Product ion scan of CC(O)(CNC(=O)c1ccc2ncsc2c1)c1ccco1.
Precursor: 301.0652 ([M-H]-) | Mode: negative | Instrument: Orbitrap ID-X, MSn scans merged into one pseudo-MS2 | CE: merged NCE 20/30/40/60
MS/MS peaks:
41.9983=94(CNO-) 57.9756=134 67.0183=54(C4H3O-) 70.0296=307(C3H4NO-) 98.0246=463(C4H4NO2-) 106.9961=30 134.0068=563(C7H4NS-) 191.0280=38(C9H7N2OS-) 204.0120=49(C10H6NO2S-) 215.9997=134 218.0153=143(C10H6N2O2S-) 233.0384=999(C11H9N2O2S-) 301.0644=274(C15H13N2O3S-)
